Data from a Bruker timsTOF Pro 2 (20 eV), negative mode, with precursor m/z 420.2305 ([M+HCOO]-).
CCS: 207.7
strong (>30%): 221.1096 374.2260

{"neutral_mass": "375.2322", "formula": "C21H30FN3O2", "fragments": "374.2260 C21H29FN3O2-; 221.1096 C12H14FN2O-", "name": "N4-(3-fluorophenyl)-N1-[(4-methylcyclohexyl)methyl]piperidine-1,4-dicarboxamide", "smiles": "CC1CCC(CNC(=O)N2CCC(C(=O)Nc3cccc(F)c3)CC2)CC1"}
